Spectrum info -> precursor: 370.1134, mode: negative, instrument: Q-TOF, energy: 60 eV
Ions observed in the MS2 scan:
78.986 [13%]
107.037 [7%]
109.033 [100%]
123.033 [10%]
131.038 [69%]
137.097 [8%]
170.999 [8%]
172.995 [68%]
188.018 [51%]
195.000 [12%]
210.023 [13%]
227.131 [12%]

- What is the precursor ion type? [M-H]-
- What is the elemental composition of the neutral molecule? C17H22FNO5S
- Top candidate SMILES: CS(=O)(=O)c1ccc(F)c(NC(=O)CC2(CC(=O)O)CCCCC2)c1
